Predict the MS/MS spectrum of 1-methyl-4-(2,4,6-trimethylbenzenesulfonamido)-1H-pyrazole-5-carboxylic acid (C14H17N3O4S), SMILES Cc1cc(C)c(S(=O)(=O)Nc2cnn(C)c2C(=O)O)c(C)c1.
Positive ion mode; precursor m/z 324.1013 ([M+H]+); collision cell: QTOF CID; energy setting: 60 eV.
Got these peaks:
184.0858   6
159.0941   6
145.0884   8
144.0811   8
142.0639   10
119.0854   40 C9H11+
117.0687   15 C9H9+
115.0557   10
107.0239   5 C5H3N2O+
106.0781   25 C8H10+
105.0701   41 C8H9+
104.0626   26 C8H8+
103.0529   16 C8H7+
96.0557   100 C4H6N3+
91.0551   78
89.0389   5
79.0553   12
77.0397   30 C6H5+
70.0516   6
69.0449   7 C3H5N2+
